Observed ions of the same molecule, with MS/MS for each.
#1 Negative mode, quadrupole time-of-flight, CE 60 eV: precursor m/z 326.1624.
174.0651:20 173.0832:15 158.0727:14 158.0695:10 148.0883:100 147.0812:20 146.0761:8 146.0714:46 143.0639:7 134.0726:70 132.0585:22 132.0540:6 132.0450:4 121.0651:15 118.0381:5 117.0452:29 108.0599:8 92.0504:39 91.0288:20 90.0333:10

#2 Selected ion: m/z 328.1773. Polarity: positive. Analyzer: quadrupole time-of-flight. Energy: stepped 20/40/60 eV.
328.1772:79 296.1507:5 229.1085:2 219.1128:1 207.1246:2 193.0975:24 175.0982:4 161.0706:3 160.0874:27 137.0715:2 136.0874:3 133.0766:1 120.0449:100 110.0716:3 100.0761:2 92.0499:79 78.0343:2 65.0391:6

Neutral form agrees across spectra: 327.1697 from 326.1624 as [M-H]-, 327.1700 from 328.1773 as [M+H]+.
Which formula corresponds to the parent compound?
C17H21N5O2
Fragment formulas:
from the [M-H]- precursor, 143.0639 C9H7N2-; 134.0726 C7H8N3-; 132.0585 C7H6N3-; 92.0504 C6H6N-
SMILES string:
COC1CC(c2nc(C3CC3)n[nH]2)N(C(=O)c2ccc(C)nc2)C1
